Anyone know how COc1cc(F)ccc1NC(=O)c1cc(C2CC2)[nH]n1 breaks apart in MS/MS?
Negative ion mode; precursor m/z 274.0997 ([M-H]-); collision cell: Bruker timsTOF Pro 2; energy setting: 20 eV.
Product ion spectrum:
DOMINANT (over 30%): 242.0736 [C13H9FN3O-]. INTERMEDIATE (5 to 30%): 258.0683 [C13H9FN3O2-] 259.0766 [C13H10FN3O2-] 274.0998 [C14H13FN3O2-]. MINOR (up to 5%): 107.0616 [C6H7N2-].
CCS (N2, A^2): 166.5
